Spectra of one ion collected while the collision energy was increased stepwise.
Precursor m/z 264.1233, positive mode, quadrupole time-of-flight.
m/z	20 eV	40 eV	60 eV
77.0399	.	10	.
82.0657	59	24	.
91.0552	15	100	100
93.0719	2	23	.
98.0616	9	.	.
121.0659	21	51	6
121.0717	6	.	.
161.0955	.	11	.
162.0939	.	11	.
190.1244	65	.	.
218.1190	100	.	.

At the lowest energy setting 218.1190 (C13H16NO2+) is the base peak; at the highest, 91.0552 (C7H7+) is.
{"adduct": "[M+H]+", "fragments": "218.1190 C13H16NO2+, 190.1244 C12H16NO+, 162.0939 C10H12NO+, 121.0659 C8H9O+, 93.0719 C7H9+, 91.0552 C7H7+, 82.0657 C5H8N+", "formula": "C14H17NO4", "smiles": "Cc1ccccc1OCC(=O)NC1(C(=O)O)CCC1"}
